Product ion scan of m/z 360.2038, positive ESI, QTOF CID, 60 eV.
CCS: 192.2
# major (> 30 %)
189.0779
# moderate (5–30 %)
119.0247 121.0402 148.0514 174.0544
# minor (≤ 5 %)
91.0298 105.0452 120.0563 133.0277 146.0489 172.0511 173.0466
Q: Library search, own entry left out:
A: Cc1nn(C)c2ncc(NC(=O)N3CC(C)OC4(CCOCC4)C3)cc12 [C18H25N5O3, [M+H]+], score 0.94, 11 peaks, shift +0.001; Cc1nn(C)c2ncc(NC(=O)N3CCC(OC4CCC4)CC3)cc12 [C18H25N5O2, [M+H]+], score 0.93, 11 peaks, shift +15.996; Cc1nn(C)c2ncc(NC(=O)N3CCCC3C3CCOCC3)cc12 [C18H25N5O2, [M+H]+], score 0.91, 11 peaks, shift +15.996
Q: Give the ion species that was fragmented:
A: [M+H]+
Q: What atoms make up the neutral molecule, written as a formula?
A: C18H25N5O3
Q: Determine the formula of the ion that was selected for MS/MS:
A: C18H26N5O3+
Q: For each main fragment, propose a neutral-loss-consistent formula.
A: 189.0779 C9H9N4O+, 173.0466 C8H5N4O+, 121.0402 C6H5N2O+
Q: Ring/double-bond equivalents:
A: 9
Q: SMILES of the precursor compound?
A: O1CCC2(C1)CN(C(=O)Nc1cnc3c(c1)c(C)nn3C)CC(C)(C)O2
